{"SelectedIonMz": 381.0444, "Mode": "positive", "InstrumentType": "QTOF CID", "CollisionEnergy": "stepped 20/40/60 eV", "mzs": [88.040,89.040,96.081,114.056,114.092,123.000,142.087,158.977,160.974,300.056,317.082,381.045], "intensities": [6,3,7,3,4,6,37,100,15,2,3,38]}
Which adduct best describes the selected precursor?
[M+H]+
Give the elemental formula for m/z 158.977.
C7H5Cl2+
Mass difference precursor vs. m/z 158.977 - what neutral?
C7H14N2O4S
Write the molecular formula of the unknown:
C14H18Cl2N2O4S
Groups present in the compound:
carboxylic acid; tertiary amine; sulfonamide; benzene ring; piperidine; aryl chloride
Annotated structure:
C(c1c(Cl)cccc1Cl)S(=O)(=O)NC1CCN(CC(=O)O)CC1
Proper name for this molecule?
2-{4-[(2,6-dichlorophenyl)methanesulfonamido]piperidin-1-yl}acetic acid
